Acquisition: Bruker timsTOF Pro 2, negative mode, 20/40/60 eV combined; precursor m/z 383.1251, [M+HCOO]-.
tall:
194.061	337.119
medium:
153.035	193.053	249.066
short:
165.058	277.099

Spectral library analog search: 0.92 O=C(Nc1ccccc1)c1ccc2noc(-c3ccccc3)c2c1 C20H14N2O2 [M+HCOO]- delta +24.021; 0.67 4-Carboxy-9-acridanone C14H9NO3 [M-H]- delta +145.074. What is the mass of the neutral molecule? 338.1267. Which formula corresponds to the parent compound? C19H18N2O4. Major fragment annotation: 337.119 C19H17N2O4-, 194.061 C13H8NO-, 193.053 C13H7NO-. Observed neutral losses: CH2O2 (formic acid from the adduct) to 337.119. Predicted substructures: amide; benzene ring. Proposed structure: C1OCCOC1CNC(=O)c1ccc2noc(-c3ccccc3)c2c1.
